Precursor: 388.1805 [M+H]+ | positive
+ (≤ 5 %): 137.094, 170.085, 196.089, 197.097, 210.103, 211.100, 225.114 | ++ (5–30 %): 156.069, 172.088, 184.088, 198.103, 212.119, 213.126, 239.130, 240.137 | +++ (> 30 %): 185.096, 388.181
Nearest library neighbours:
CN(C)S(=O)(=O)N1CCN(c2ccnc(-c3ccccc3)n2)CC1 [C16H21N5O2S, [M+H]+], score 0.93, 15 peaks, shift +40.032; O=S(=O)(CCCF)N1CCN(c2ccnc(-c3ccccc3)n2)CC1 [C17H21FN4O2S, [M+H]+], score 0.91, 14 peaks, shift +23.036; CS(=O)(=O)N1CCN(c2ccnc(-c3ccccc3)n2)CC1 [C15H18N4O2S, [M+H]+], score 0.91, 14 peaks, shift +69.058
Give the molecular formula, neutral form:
C19H25N5O2S
Ion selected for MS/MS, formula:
C19H26N5O2S+
Which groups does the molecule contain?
sulfonamide, benzene ring, piperidine, piperazine, pyrimidine
SMILES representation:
O=S(=O)(N1CCCCC1)N1CCN(c2ccnc(-c3ccccc3)n2)CC1
Instrument:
Bruker timsTOF Pro 2
Collision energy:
40 eV
Collision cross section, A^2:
194.0
